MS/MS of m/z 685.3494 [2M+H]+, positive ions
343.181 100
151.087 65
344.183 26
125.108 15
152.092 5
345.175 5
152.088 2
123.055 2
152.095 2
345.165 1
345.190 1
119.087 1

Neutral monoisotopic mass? 342.1726
Give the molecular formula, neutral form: C15H26N4O3S
Can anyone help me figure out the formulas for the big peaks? 151.087 C8H11N2O+; 125.108 C7H13N2+
Identify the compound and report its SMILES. c1(C(=O)NCC2CCN(S(C)(=O)=O)CC2)c(C)nn(CC)c1C
MS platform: Bruker timsTOF Pro 2
CE: 20/40/60 eV combined
